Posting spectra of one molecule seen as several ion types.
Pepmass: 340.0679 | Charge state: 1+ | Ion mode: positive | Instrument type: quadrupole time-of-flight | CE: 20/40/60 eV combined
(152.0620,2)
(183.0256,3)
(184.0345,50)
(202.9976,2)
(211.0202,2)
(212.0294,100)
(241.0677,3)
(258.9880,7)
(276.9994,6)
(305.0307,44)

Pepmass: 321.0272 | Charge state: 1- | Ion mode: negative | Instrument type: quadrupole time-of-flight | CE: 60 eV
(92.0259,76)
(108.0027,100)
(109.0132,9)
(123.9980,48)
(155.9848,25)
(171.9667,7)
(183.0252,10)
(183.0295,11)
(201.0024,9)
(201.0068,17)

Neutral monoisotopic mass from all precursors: 322.0341 from 340.0679 as [M+NH4]+, 322.0345 from 321.0272 as [M-H]-.
FORMULA	C15H14O4S2
FRAGMENTS	from the [M-H]- precursor, 201.0068 C8H9O2S2-; 123.9980 C6H4OS-; 109.0132 C6H5S-; 108.0027 C6H4S-; 92.0259 C6H4O-
SMILES	CCS(=O)(=O)c1ccc(Sc2ccccc2C(=O)O)cc1
